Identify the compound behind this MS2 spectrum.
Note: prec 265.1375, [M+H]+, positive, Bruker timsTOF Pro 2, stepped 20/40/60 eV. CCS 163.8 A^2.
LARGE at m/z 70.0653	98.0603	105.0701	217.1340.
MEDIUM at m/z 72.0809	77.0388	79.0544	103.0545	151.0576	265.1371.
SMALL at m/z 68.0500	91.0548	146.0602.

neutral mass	264.1296
precursor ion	C14H21N2OS+
fragments	217.1340 C13H17N2O+, 105.0701 C8H9+, 103.0545 C8H7+, 98.0603 C5H8NO+, 79.0544 C6H7+, 77.0388 C6H5+, 72.0809 C4H10N+, 70.0653 C4H8N+
neutral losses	CH4S (methanethiol) to 217.1340
diagnostic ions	77.0388 = phenyl, 70.0653 = pyrrolinium (proline/pyrrolidine immonium)
formula	C14H20N2OS
rdbe	6
groups	urea; thioether; benzene ring; pyrrolidine
smiles	C(=O)(NCc1cccc(CSC)c1)N1CCCC1
